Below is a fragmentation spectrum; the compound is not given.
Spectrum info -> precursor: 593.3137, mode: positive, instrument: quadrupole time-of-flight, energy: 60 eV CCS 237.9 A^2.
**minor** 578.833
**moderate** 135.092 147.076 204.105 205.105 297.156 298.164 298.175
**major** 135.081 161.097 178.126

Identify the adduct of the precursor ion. [2M+H]+
Q: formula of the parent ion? C36H41N4O4+
Annotate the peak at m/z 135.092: C8H11N2+
Identify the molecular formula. C18H20N2O2
rdbe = 10
Connectivity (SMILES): c1cccc(NC(=O)N2CCCc3cc(OC)ccc3C2)c1
